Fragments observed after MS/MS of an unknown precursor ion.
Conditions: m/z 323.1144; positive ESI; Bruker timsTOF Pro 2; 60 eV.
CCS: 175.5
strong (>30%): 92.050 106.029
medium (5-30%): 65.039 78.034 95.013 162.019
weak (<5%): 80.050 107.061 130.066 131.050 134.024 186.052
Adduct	[M+H]+
Formula	C17H14N4O3
Smiles	N#CCCN(Cc1cccnc1)C(=O)c1ncoc1-c1ccco1
